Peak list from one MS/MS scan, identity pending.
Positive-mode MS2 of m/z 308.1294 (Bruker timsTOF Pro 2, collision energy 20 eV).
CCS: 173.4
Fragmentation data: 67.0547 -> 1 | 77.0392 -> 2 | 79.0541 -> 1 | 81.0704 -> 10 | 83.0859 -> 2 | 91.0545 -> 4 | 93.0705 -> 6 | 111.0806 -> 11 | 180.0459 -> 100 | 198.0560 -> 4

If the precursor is [M+H]+, then M = 308.1294 - 1.0073 = 307.1221 Da.
formula_candidates=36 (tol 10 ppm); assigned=C16H18FNO4; error=+0.4 ppm; rdbe=8
Annotated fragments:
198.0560 C9H9FNO3+, loss of C7H10O
180.0459 C9H7FNO2+, loss of C7H12O2
111.0806 C7H11O+, loss of C9H8FNO3
91.0545 C7H7+, loss of C9H12FNO4
81.0704 C6H9+, loss of C10H10FNO4
Fragments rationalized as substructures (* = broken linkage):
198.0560 *OC(=O)c1ccc(F)c(NC(C)=O)c1
180.0459 *C(=O)c1ccc(F)c(NC(C)=O)c1
111.0806 *C1(C2CCOC2)CC1
The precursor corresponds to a C16H18FNO4 species with structure CC(=O)Nc1cc(C(=O)OC2(C3CCOC3)CC2)ccc1F.
